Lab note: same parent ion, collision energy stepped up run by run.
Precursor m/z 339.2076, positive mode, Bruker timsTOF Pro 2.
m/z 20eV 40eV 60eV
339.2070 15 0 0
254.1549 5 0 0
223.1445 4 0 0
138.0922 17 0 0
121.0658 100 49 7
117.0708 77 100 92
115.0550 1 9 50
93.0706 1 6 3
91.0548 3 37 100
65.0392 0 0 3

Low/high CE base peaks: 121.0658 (C8H9O+) / 91.0548 (C7H7+).
How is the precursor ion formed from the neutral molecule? [M+H]+. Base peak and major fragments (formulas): 138.0922 C8H12NO+; 121.0658 C8H9O+; 117.0708 C9H9+; 115.0550 C9H7+; 91.0548 C7H7+. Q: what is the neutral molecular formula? C21H26N2O2. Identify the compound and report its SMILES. CCCN(C(=O)NCc1ccccc1OC)C1CCc2ccccc21.
